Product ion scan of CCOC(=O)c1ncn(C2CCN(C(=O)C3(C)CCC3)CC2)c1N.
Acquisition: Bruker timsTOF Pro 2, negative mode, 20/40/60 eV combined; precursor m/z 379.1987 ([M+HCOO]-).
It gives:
peak_list:
  80.0256: 3
  108.0205: 45
  112.0768: 7
  154.0623: 53
  174.0661: 3
  220.1091: 17
  333.1925: 100
CCS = 201.8
